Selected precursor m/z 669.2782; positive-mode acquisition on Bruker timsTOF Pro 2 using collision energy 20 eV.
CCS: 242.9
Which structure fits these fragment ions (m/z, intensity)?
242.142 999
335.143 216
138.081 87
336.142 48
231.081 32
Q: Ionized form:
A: [2M+H]+
Q: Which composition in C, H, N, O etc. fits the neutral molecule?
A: C17H22N2O3S
Q: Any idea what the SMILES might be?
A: CCS(=O)(=O)Nc1ccc(NC(C)c2ccccc2)cc1OC
